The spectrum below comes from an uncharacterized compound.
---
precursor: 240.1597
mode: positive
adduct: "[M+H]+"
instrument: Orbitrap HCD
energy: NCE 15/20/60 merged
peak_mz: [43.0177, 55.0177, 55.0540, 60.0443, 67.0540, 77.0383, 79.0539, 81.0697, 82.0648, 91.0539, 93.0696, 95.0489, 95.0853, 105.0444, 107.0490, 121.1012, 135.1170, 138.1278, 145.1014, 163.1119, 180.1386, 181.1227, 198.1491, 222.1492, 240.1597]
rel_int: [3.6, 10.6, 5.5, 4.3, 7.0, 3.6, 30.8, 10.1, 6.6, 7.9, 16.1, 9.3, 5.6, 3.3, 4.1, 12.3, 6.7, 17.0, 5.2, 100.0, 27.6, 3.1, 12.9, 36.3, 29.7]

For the [M+H]+ case the neutral comes to 240.1597 - 1.0073 = 239.1524 Da.
Formula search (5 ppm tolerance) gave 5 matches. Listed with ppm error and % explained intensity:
C13H21NO3 +1.2 ppm, 93%
C6H21N7OS -1.7 ppm, 4%
C11H23F2NS +2.1 ppm, 2%
Note: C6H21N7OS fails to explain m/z 163.1119, but C13H21NO3 accounts for it as C11H15O+.
Given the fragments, C13H21NO3 is the most plausible formula (+1.2 ppm; RDBE 4).
Fragment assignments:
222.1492 C13H20NO2+, loss of water (H2O)
198.1491 C11H20NO2+, loss of ketene (C2H2O)
180.1386 C11H18NO+, loss of acetic acid (C2H4O2)
163.1119 C11H15O+, loss of C2H7NO2
138.1278 C9H16N+, loss of C4H6O3
93.0696 C7H9+, loss of C6H13NO3
79.0539 C6H7+, loss of C7H15NO3
Likely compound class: Amino acids, peptides, and analogues
The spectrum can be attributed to (5E,7E)-3-acetamidoundeca-5,7-dienoic acid, C13H21NO3, CCCC=CC=CCC(CC(=O)O)NC(C)=O.
